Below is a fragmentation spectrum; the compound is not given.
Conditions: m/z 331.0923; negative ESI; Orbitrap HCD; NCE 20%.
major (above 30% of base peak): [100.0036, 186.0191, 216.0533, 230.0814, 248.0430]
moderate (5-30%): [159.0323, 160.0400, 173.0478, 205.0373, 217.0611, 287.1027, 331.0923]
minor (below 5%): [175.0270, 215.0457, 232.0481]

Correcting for [M-H]-, the parent compound comes out at 331.0923 + 1.0073 = 332.0996 Da.
5 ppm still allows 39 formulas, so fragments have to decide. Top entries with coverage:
C8H19F2N6O2PS 0.0 ppm, 97%
C14H18F2N2O3S -3.1 ppm, 88%
C16H16N2O6 -3.8 ppm, 100%
We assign C16H16N2O6, which fits the MS/MS peaks best (-3.8 ppm; RDBE = 10).
Product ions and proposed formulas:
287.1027 C15H15N2O4-, loss of carbon dioxide (CO2)
248.0430 C11H8N2O5-, loss of C5H7O
230.0814 C13H12NO3-, loss of C3H3NO3
217.0611 C11H9N2O3-, loss of C5H6O3
186.0191 C10H4NO3-, loss of C6H11NO3
160.0400 C9H6NO2-, loss of C7H9NO4
100.0036 C3H2NO3-, loss of C13H13NO3
Q: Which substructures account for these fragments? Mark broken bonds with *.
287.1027 *CNC(=O)c1c(O)c2ccccc2n(OCC2CC2)c1=O
230.0814 *c1c(O)c2ccccc2n(OCC2CC2)c1=O
217.0611 *CNC(=O)c1c(O)c2ccccc2n(*)c1=O
186.0191 *C(=O)c1c(O)c2ccccc2n(*)c1=O
Record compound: Desidustat [C16H16N2O6] O=C(O)CNC(=O)c1c(O)c2ccccc2n(OCC2CC2)c1=O
Class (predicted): Carboxylic acids and derivatives / Amino acids, peptides, and analogues
